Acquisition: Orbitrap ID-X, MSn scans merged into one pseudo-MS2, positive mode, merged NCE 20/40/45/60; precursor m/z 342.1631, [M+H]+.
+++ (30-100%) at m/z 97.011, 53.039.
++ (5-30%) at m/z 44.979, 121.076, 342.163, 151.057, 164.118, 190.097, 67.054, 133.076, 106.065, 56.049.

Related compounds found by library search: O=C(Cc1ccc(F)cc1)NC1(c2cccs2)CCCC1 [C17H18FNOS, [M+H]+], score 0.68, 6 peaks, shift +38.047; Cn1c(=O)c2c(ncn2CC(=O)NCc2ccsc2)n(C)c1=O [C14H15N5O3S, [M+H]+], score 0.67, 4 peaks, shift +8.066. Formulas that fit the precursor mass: C11H19N9O4 (-0.5 ppm), C11H27N5O3S2 (+0.9 ppm), C19H23N3OS (-1.1 ppm), C14H26F2NO4P (-2.7 ppm), C14H23F4N3S (+2.8 ppm); 19 CHNOPSFCl formulas within 5 ppm. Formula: C19H23N3OS. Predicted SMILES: O=C(N1CCn2nc3c(c2C1)CCC3)C1(c2cccs2)CCCC1.
